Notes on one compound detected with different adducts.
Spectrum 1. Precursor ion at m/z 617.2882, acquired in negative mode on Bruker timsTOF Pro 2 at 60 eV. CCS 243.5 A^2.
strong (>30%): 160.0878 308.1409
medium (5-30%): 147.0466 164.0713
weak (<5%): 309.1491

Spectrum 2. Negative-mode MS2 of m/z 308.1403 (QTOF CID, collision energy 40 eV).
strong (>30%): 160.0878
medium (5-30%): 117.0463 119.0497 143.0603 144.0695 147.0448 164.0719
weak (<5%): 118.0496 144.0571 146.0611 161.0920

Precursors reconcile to 309.1477 from 617.2882 as [2M-H]-, 309.1476 from 308.1403 as [M-H]-.
Best-fit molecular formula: C18H19N3O2. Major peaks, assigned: from the [2M-H]- precursor, 308.1409 C18H18N3O2-; 164.0713 C9H10NO2-; 160.0878 C9H10N3-; 147.0466 C9H7O2-. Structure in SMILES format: CC(NC(=O)CCc1ccccc1O)c1nc2ccccc2[nH]1. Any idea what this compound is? N-[1-(1H-1,3-benzodiazol-2-yl)ethyl]-3-(2-hydroxyphenyl)propanamide.
